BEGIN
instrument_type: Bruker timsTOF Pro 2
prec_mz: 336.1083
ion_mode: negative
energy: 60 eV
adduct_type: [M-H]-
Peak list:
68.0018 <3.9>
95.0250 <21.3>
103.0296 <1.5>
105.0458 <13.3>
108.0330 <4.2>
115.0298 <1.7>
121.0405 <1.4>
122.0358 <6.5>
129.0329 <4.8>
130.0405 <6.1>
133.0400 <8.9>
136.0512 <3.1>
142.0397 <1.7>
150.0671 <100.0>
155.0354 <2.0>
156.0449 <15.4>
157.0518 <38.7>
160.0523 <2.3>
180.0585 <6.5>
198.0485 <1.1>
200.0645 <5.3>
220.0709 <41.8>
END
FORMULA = C15H14F3N5O
GROUPS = tertiary amine, pyridine, pyrrolidine, trifluoromethyl
NAME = 3-{1H-pyrrolo[3,2-c]pyridin-4-yl}-5-[1-(2,2,2-trifluoroethyl)pyrrolidin-3-yl]-1,2,4-oxadiazole
SMILES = FC(F)(F)CN1CCC(c2nc(-c3nccc4[nH]ccc34)no2)C1
